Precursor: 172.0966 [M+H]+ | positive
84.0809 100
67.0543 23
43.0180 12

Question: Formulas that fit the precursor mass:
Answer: C8H13NO3 (-1.3 ppm)
Question: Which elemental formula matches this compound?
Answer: C8H13NO3
Question: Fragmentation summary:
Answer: 84.0809 C5H10N+; 67.0543 C5H7+; 43.0180 C2H3O+
Question: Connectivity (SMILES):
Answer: CC(=O)NC1(C(=O)O)CCCC1
Question: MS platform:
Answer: Orbitrap ID-X
Question: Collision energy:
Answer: NCE 60
